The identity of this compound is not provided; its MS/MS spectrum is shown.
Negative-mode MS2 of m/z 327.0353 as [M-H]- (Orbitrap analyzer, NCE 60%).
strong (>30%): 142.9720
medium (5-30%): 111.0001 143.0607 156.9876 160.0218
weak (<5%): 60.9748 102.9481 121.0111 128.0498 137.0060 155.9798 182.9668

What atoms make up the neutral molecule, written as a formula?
C17H13ClN2OS
2D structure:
c1ccc2c(NC(=O)CSc3ccc(Cl)cc3)cccc2n1
Structure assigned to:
2-[(4-chlorophenyl)sulfanyl]-N-(5-quinolinyl)acetamide
